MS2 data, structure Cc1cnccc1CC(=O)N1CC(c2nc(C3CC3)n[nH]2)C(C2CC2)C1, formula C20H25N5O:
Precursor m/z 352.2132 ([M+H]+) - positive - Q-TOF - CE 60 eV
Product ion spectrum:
77.0392 8
79.0548 7
91.0548 2
94.0662 3
106.0656 19
110.0720 6
122.0722 6
123.0798 10
134.0612 100
136.0878 10
148.0877 10
160.0880 9
162.1038 4
174.1035 5
186.1033 8
188.1189 9
190.1347 12
CCS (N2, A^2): 198.8
